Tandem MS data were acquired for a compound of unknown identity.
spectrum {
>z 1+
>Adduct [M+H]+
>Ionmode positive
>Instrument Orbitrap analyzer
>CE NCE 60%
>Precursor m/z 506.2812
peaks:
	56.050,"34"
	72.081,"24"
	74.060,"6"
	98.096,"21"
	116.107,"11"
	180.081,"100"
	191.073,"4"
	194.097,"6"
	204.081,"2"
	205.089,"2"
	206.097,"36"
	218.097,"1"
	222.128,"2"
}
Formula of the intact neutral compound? C33H35N3O2
Putative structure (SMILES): CC(C)NCC(O)COC(Cn1c2ccccc2c2ccccc21)Cn1c2ccccc2c2ccccc21
